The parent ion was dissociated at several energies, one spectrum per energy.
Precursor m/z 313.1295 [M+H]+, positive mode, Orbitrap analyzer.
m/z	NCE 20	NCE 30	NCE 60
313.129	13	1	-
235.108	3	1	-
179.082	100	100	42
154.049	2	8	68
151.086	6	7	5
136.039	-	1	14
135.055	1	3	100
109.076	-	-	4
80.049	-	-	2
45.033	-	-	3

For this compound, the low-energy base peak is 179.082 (C9H11N2O2+) and the high-energy base peak is 135.055 (C7H7N2O+).
FRAGMENTS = 179.082 C9H11N2O2+, 136.039 C7H6NO2+, 135.055 C7H7N2O+
FORMULA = C16H16N4O3
SMILES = Cn1cccc(C(=O)NCCn2cc(-c3ccco3)cn2)c1=O
